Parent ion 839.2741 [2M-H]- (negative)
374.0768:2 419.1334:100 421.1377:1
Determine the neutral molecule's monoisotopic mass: 420.1409
Assigned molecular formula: C20H19F3N4O3
MS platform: Bruker timsTOF Pro 2
CE: 20 eV
CCS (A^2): 270.0
